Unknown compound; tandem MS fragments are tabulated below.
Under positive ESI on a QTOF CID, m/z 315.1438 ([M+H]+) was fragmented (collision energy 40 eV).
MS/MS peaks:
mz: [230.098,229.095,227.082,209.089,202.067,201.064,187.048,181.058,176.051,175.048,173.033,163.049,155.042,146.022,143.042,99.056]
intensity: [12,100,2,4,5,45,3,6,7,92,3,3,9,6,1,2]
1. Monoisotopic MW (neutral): 314.1354
2. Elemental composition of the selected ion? C14H18F3N4O+
3. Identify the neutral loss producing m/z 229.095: C3H6N2O
4. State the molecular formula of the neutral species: C14H17F3N4O
5. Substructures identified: aniline nitrogen; urea; pyridine; piperidine; trifluoromethyl
6. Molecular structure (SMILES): O=C1NCCN1C1CCCN(c2cccc(C(F)(F)F)n2)C1
